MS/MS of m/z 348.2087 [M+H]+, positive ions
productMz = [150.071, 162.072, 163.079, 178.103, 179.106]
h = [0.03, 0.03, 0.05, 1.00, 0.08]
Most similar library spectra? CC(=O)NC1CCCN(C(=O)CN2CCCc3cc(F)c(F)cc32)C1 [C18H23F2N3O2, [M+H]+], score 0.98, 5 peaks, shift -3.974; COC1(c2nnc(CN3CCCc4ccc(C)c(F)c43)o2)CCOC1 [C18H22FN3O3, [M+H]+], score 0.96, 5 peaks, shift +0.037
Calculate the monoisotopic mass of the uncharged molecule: 347.2009
Candidate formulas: C19H26FN3O2 (+1.5 ppm), C17H31FNO3P (-3.3 ppm), C18H31ClFNO2 (-3.8 ppm); 28 CHNOPSFCl formulas within 10 ppm
What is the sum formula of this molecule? C19H26FN3O2
Peak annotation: 178.103 C11H13FN+; 163.079 C10H10FN+; 150.071 C9H9FN+
Compound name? N-{1-[2-(8-fluoro-5-methyl-1,2,3,4-tetrahydroquinolin-1-yl)acetyl]piperidin-3-yl}acetamide
Annotated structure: CC(=O)NC1CCCN(C(=O)CN2CCCc3c(C)ccc(F)c32)C1
Which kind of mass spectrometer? Bruker timsTOF Pro 2
CE: 40 eV
Collision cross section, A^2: 180.6
